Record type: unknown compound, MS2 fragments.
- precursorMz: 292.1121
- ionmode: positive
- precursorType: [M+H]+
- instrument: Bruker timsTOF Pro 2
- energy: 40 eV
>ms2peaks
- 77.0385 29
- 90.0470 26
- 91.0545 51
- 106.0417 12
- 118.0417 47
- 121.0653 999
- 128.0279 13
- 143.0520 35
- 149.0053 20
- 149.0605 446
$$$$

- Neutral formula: C14H17N3O2S
- Report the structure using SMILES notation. COC(=O)c1ccc(CSc2nc(C(C)C)n[nH]2)cc1
